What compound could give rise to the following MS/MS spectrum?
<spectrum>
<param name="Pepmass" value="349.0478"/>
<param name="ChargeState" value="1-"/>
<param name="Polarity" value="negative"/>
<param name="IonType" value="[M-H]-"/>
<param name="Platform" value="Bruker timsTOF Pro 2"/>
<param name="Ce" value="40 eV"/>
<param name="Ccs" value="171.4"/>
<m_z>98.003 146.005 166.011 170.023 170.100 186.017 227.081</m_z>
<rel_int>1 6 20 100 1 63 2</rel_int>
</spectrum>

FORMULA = C13H13F3N2O4S
SMILES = CCCN(CC(=O)O)S(=O)(=O)c1ccc(C(F)(F)F)cc1C#N
